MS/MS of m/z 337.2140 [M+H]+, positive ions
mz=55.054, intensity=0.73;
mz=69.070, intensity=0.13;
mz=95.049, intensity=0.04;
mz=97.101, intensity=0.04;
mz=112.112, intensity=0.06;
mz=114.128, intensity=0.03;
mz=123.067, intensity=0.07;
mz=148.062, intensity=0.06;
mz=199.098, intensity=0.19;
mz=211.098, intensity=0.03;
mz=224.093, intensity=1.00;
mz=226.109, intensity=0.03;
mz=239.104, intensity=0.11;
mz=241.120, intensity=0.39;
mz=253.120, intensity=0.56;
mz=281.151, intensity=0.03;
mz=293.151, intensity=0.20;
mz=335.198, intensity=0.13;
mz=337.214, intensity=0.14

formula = C19H24N6
fragments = 293.151 C16H17N6+; 253.120 C13H13N6+; 241.120 C12H13N6+; 239.104 C12H11N6+; 224.093 C12H10N5+; 199.098 C11H11N4+; 69.070 C5H9+; 55.054 C4H7+
rdbe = 11
smiles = c12nc(N3CC(C)CC(C)C3)nc(Nc3ccccc3)c1cnn2C
name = 6-(3,5-dimethylpiperidin-1-yl)-1-methyl-N-phenyl-1H-pyrazolo(3,4-d)pyrimidin-4-amine
instrument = Orbitrap ID-X
collision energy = 60% (normalized)
